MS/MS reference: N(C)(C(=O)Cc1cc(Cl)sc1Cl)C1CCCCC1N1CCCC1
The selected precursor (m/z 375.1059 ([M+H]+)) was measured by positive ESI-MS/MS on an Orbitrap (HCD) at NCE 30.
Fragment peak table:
81.0696 3 C6H9+
112.1117 12 C7H14N+
223.9696 15 C7H8Cl2NOS+
304.0323 100 C13H16Cl2NOS+
375.1062 2 C17H25Cl2N2OS+
